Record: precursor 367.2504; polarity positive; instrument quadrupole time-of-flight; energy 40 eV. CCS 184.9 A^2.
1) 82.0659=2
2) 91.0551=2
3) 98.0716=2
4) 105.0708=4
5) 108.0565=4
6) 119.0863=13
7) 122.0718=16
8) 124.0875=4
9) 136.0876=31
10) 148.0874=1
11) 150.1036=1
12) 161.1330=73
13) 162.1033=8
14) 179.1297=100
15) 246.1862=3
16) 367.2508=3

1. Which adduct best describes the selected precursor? [M+H]+
2. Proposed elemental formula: C22H30N4O
3. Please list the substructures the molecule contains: amide, benzene ring
4. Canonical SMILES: c1ccnnc1N1CCCN(C(=O)C(C)c2ccc(CC(C)C)cc2)CC1
5. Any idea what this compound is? (2S)-2-[4-(2-methylpropyl)phenyl]-1-[4-(pyridazin-3-yl)-1,4-diazepan-1-yl]propan-1-one
